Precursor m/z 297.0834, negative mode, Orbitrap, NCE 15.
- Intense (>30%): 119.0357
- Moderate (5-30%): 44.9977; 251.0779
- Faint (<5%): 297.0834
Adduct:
[M+HCOO]-
Possible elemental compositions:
C10H20O3S2 (-0.8 ppm), C12H19Cl2F (+1.6 ppm), C10H12N4O4 (-2.6 ppm), C9H16O8 (+2.7 ppm), C10H15ClF2N2O (+4.4 ppm); 9 CHNOPSFCl formulas within 5 ppm
State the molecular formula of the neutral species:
C10H12N4O4
What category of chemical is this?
Nucleosides, nucleotides, and analogues > Purine nucleosides
From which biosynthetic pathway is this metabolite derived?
Carbohydrates; Nucleosides
Please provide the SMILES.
n1cncc2ncn(C3OC(CO)C(O)C3O)c12
Assigned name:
Nebularine
Taxonomic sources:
Phellinus igniarius, Streptomyces yokosukanensis and others
